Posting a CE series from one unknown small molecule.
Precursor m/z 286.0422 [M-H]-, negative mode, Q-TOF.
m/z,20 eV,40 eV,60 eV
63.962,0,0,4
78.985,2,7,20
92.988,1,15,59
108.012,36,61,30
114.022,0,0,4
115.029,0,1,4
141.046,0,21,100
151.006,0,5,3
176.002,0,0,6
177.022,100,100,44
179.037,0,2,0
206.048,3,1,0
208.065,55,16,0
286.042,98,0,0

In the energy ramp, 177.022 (C9H6ClN2-) starts as the base peak and 141.046 (C9H5N2-) ends as it.
- Assign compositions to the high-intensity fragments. 208.065 C10H11ClN3-; 177.022 C9H6ClN2-; 141.046 C9H5N2-; 108.012 C2H6NO2S-; 78.985 CH3O2S-
- Assigned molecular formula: C11H14ClN3O2S
- Assigned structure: c12cc(Cl)ccc1[nH]c(C(C)N(C)S(C)(=O)=O)n2
